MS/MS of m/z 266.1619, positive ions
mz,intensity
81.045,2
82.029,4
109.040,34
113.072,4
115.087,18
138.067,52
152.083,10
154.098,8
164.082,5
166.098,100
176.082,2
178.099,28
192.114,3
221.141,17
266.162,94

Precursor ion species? [M+H]+
What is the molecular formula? C12H19N5O2
Output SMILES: COc1ccnc(N2CCCN(CC(N)=O)CC2)n1
Which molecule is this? 2-[4-(4-methoxypyrimidin-2-yl)-1,4-diazepan-1-yl]acetamide
Instrument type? Bruker timsTOF Pro 2
Which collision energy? 20/40/60 eV combined
CCS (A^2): 154.5
